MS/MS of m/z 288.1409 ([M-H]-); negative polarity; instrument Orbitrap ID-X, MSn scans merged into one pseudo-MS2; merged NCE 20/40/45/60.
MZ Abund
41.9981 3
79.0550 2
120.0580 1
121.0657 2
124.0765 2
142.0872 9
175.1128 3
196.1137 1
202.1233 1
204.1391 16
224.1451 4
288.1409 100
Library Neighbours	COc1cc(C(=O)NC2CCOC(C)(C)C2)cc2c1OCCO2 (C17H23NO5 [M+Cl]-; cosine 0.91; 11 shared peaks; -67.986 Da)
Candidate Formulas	C9H22ClF2N5O (+0.3 ppm), C8H22F2N5O2P (+0.9 ppm), C12H23F4NS (-1.9 ppm), C14H21F2NO3 (-2.7 ppm), C12H21ClFN5 (+4.2 ppm); 8 CHNOPSFCl formulas within 5 ppm
Formula	C14H21F2NO3
Fragments	224.1451 C13H19FNO-; 204.1391 C13H18NO-; 142.0872 C7H12NO2-
Diagnostic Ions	41.9981 = cyanate
Groups	carboxylic acid, amide, piperidine
Smiles	O=C(O)CC1CCN(C(=O)C2CCC(F)(F)CC2)CC1
